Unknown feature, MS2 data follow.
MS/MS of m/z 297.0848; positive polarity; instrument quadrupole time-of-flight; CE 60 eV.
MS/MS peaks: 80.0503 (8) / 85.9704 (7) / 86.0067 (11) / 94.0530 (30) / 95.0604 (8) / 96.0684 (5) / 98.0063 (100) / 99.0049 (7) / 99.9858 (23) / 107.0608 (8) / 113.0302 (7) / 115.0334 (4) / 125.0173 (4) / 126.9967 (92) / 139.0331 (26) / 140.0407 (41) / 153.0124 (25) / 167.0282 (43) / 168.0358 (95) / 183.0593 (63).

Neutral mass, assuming [M+H]+: 297.0848 - 1.0073 = 296.0775 Da.
Mass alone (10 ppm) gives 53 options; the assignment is C12H16N4OS2, error +3.3 ppm, RDBE 7.
Assigned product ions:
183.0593 C8H11N2OS+, loss of C4H6N2S
168.0358 C7H8N2OS+, loss of C5H9N2S
167.0282 C7H7N2OS+, loss of C5H10N2S
126.9967 C4H3N2OS+, loss of C8H14N2S
98.0063 C4H4NS+, loss of C8H13N3OS
Bond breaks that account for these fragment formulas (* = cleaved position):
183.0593 *C(=O)Nc1ncc(C(C)(C)C)s1
126.9967 *C(=O)Nc1ncc(*)s1
98.0063 *Cc1nccs1
Compound: CC(C)(C)c1cnc(NC(=O)NCc2nccs2)s1; Formula: C12H16N4OS2
